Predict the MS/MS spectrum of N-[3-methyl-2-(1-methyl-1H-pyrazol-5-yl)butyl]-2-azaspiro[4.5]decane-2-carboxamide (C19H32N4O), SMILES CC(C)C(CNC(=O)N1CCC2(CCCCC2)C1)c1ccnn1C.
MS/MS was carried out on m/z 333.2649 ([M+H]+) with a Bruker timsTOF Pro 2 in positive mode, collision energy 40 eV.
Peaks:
67.055	8
79.054	7
81.070	69
86.060	13
95.061	6
95.086	10
109.102	6
121.102	12
123.117	20
138.128	12
140.144	30
148.113	5
151.123	7
166.123	100
194.129	6
